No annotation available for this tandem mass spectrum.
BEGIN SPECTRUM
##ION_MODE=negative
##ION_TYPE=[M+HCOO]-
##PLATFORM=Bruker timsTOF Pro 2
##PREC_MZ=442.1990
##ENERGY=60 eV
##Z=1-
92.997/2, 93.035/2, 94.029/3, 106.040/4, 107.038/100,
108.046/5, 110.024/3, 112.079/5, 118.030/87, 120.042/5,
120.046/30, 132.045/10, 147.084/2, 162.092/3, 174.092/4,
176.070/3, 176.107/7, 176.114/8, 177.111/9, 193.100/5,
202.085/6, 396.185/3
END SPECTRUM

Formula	C22H27N3O4
Groups	amide; aniline nitrogen; benzene ring; piperidine; furan
Smiles	c12ccccc1OC(CC)CN2CC(=O)NC1CCN(C(=O)c2ccco2)CC1
